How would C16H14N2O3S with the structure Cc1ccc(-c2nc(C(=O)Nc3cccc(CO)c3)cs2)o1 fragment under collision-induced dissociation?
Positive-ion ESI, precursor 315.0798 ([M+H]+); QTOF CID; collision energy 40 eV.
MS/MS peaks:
 Product m/z    intensity
=========================
     89.0397            3
    106.0659           12
    107.0373            2
    120.0453          100
    162.0382            8
    164.0173           23
    192.0121           55
    210.0222            3
    254.0536            3
    297.0695            7
